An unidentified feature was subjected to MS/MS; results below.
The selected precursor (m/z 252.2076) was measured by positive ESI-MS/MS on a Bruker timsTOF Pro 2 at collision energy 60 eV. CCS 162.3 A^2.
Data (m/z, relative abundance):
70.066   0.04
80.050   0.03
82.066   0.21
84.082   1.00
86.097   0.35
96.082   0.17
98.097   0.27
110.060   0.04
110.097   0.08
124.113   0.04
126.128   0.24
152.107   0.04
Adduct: [M+H]+
Formula: C14H25N3O
Smiles: CCCN1CCCC(C(=O)NC(CC)CC#N)C1
